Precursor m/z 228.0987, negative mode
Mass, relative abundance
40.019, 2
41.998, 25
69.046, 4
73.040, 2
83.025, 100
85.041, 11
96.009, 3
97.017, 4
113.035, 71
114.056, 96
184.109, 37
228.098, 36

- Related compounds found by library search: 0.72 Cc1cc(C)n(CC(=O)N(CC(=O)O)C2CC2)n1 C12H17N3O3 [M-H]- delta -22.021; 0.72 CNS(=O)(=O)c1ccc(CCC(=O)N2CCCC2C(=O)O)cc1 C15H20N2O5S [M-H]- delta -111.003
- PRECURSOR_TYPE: [M-H]-
- Possible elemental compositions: C7H17F2N3OS (-0.3 ppm), C9H15N3O4 (-1.2 ppm), C10H16FN3S (+4.7 ppm)
- Provide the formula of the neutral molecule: C9H15N3O4
- Which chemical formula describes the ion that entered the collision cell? C9H14N3O4-
- Hydrogen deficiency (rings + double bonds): 4
- Which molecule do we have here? H-Gly-Gly-Pro-OH
- Resolved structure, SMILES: NCC(=O)NCC(=O)N1CCCC1C(=O)O
- Which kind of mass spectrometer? Orbitrap ID-X, MSn scans merged into one pseudo-MS2
- Energy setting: merged NCE 20/30/40/60
